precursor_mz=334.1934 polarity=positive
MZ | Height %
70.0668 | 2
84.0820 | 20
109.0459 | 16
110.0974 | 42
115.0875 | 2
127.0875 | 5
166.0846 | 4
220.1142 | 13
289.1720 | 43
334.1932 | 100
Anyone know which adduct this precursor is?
[M+H]+
Assigned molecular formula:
C18H24FN3O2
What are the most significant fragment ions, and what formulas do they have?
289.1720 C17H22FN2O+, 110.0974 C7H12N+, 84.0820 C5H10N+
Rings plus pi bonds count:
8
SMILES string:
NC(=O)C1CCCN1C1CCN(C(=O)Cc2ccccc2F)CC1
MS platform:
Bruker timsTOF Pro 2
CE:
20/40/60 eV combined
CCS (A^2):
176.1
